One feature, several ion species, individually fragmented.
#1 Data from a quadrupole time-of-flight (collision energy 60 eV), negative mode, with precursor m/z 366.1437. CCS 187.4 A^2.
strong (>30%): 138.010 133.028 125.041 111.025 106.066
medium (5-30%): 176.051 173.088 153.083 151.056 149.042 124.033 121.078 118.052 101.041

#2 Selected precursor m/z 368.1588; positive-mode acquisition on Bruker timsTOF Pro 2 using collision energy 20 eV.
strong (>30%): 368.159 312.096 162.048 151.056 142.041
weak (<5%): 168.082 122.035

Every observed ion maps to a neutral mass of 367.1510 from 366.1437 as [M-H]-; 367.1515 from 368.1588 as [M+H]+.
Formula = C18H20F3N3O2
Fragments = from the [M+H]+ precursor, 312.096 C14H13F3N3O2+, 162.048 C5H6F2N3O+, 151.056 C9H8FO+, 142.041 C5H5FN3O+
Smiles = Fc1cccc2c1OC(C)C2NC(=O)c1cnn(CC(C)C)c1C(F)F
